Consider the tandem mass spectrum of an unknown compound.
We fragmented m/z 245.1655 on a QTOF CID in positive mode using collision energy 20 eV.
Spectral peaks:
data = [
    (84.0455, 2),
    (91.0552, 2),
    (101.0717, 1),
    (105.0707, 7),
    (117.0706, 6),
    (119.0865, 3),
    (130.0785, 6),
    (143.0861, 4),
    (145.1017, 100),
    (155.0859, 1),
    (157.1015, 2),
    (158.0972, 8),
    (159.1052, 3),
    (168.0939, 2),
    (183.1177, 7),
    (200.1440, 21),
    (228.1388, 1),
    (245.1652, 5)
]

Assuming [M+H]+, what neutral mass results? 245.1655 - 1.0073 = 244.1582 Da.
The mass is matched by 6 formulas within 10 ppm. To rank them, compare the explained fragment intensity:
C15H20N2O +2.7 ppm, 100%
C8H17FN8 +9.0 ppm, 83%
C12H21FN2O2 -2.0 ppm, 6%
The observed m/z 200.1440 matches C14H18N+, which is contained in C15H20N2O and absent from C8H17FN8.
In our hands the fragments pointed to C15H20N2O: +2.7 ppm, RDBE 7.
Observed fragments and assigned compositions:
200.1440 C14H18N+, loss of formamide (or NH3 + CO) (CH3NO)
183.1177 C14H15+, loss of CH6N2O
158.0972 C11H12N+, loss of C4H9NO
145.1017 C11H13+, loss of C4H8N2O
105.0707 C8H9+, loss of C7H12N2O
Substructure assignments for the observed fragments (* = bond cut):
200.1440 *C1(NC2CC(c3ccc(C)cc3)C2)CC1
158.0972 *NC1CC(c2ccc(C)cc2)C1
145.1017 *C1CC(c2ccc(C)cc2)C1
105.0707 *C(*)c1ccc(C)cc1
Final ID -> Cc1ccc(C2CC(NC3(C(N)=O)CC3)C2)cc1 | C15H20N2O
